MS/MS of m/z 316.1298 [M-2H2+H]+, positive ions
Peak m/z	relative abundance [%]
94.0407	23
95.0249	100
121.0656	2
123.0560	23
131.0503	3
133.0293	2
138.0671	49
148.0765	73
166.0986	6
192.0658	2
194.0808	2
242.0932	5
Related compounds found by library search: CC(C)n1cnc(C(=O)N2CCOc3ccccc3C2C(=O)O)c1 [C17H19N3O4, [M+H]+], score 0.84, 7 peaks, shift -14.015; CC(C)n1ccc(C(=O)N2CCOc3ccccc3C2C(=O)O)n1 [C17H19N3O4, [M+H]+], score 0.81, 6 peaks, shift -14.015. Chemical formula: C16H21N3O4. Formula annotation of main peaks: 148.0765 C9H10NO+; 123.0560 C6H7N2O+; 95.0249 C4H3N2O+. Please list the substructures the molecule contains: amide; methoxy; nitrile; benzene ring. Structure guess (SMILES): COc1cc(C#N)ccc1OCCCC(=O)NC(C)(C)C(N)=O. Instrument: Bruker timsTOF Pro 2. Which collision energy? 40 eV. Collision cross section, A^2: 171.7.
